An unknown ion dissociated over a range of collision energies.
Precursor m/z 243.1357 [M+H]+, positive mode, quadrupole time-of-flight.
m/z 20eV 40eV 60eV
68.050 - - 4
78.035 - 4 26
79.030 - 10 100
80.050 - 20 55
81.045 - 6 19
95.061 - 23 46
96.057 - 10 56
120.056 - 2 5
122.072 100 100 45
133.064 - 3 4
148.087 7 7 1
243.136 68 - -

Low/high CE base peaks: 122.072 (C6H8N3+) / 79.030 (C4H3N2+).
Q: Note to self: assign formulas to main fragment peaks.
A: 122.072 C6H8N3+; 96.057 C4H6N3+; 81.045 C4H5N2+; 79.030 C4H3N2+
Q: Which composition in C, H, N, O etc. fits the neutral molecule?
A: C12H14N6
Q: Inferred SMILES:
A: c1cnc(N2CCN(c3ccnnc3)CC2)nc1
Q: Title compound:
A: 4-[4-(pyrimidin-2-yl)piperazin-1-yl]pyridazine
